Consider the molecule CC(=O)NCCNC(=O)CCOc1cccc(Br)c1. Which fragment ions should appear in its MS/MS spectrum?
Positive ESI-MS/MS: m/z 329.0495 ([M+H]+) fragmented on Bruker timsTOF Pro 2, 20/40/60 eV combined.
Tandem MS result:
[85.077=19.7 "C4H9N2+",86.061=100.0 "C4H8NO+",98.061=45.2 "C5H8NO+",154.950=34.7 "C6H4Br+",184.960=22.2 "C7H6BrO+",269.029=42.6 "C11H14BrN2O+",270.013=73.3 "C11H13BrNO2+",287.040=22.7 "C11H16BrN2O2+"]
